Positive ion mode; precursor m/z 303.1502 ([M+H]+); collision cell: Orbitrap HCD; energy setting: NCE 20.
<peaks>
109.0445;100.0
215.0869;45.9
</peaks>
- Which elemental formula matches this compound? C17H19FN2O2
- Fragmentation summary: 215.0869 C14H12FO+; 109.0445 C7H6F+
- For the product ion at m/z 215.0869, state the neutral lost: C3H8N2O
- Determine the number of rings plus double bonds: 9
- Chemical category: Organic acids and derivatives > Carboxylic acids and derivatives > Amino acids, peptides, and analogues
- Structure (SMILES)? CC(NCc1ccc(OCc2cccc(F)c2)cc1)C(N)=O
- What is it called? Safinamide
